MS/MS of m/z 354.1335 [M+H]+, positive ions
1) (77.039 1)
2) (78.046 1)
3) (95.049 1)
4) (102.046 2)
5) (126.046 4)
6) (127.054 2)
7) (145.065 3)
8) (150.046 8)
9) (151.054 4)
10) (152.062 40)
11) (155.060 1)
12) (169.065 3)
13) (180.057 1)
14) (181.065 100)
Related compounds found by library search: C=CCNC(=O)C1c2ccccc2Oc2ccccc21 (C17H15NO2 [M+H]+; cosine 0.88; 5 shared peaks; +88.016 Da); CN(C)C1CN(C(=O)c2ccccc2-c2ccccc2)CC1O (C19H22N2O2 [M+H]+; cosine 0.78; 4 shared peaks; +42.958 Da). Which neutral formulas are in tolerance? C12H20F5NO5 (+0.2 ppm), C20H19NO5 (-0.3 ppm), C10H23ClF3N5OS (-0.5 ppm), C15H20ClN5O3 (+2.1 ppm), C21H15N5O (-4.1 ppm); 38 CHNOPSFCl formulas within 5 ppm. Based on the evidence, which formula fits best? C20H19NO5. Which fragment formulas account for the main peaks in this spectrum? 181.065 C13H9O+; 152.062 C12H8+; 150.046 C12H6+. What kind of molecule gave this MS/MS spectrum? Organoheterocyclic compounds > Benzopyrans > 1-benzopyrans. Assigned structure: c1cccc2c1Oc1ccccc1C2CC(N)(C(=O)O)C1CC1C(=O)O. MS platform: Orbitrap ID-X, MSn scans merged into one pseudo-MS2. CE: NCE 15/20/30/40/60 merged.
